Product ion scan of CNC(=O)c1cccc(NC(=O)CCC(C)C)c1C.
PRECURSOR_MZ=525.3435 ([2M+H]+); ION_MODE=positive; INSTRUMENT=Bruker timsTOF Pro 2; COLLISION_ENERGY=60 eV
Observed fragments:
71.0845:4 81.0695:12 108.0816:44 134.0601:40 165.1051:8 204.1381:5 206.1556:6 232.1336:100
